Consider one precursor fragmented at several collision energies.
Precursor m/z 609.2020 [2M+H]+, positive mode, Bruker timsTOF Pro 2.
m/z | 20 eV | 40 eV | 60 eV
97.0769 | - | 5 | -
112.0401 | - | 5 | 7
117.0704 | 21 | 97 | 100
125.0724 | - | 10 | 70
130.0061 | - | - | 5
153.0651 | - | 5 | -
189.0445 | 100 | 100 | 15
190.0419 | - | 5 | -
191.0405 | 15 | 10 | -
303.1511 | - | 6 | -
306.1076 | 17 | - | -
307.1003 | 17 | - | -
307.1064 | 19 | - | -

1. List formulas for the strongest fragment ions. 125.0724 C6H9N2O+, 117.0704 C9H9+
2. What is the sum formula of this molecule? C16H17ClN2O2
3. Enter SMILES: Cc1noc(Cl)c1CC(=O)N(C)C1CCc2ccccc21
